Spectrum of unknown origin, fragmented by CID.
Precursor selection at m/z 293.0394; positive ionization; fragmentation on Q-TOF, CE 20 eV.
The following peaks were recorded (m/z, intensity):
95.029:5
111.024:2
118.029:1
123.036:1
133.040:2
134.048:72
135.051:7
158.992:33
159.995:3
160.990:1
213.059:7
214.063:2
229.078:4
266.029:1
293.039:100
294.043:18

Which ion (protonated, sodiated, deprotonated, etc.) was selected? [M+H]+. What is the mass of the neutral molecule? 292.0318. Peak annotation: 158.992 C6H4FO2S+; 134.048 C7H6N2O+; 95.029 C6H4F+. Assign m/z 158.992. C6H4FO2S+. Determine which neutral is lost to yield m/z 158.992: C7H6N2O. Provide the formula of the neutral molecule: C13H9FN2O3S. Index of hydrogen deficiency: 10. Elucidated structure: O=S(=O)(Nc1noc2ccccc12)c1ccccc1F. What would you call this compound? N-(1,2-benzoxazol-3-yl)-2-fluorobenzene-1-sulfonamide.
